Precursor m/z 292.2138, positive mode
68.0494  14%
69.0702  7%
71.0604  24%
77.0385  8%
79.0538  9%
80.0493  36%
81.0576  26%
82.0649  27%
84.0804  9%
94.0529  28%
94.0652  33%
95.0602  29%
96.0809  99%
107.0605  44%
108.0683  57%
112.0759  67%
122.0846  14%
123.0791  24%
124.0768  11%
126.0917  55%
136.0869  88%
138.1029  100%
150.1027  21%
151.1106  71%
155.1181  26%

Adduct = [M+H]+
Neutral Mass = 291.2059
Candidate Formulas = C15H25N5O (+2.1 ppm), C13H30N3O2P (-3.6 ppm), C15H33NS2 (+3.7 ppm), C14H29NO5 (+6.7 ppm), C12H29N5OS (-9.5 ppm); 7 CHNOPSFCl formulas within 10 ppm
Formula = C15H25N5O
Fragments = 138.1029 C7H12N3+, 136.0869 C7H10N3+, 96.0809 C6H10N+
Smiles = CNC(=O)C1CCN(Cc2cc(C)nc(N(C)C)n2)CC1
Instrument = Bruker timsTOF Pro 2
Collision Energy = 60 eV
Ccs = 171.5
